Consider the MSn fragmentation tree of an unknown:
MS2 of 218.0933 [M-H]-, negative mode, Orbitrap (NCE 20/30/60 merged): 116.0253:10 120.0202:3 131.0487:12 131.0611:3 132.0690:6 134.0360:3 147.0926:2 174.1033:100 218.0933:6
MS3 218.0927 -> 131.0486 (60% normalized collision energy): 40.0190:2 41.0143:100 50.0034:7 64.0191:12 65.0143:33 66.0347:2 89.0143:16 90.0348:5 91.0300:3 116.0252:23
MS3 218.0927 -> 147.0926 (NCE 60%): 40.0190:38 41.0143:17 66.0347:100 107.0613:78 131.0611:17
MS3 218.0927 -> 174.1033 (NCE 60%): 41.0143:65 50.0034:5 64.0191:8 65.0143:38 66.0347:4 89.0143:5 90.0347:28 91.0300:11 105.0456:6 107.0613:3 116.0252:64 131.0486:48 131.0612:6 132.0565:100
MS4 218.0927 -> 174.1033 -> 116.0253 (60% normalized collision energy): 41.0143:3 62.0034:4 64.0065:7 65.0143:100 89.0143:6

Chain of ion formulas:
C11H12N3O2- -(C4H7O2)-> C7H5N3-
C11H12N3O2- -(CO2)-> C10H12N3- -(C4H10)-> C6H2N3-
formula	C11H13N3O2
name	1-Isopropyl-6-methyl-1H-pyrazolo[3,4-b]pyridine-4-carboxylic acid
smiles	Cc1cc(C(=O)O)c2cnn(C(C)C)c2n1
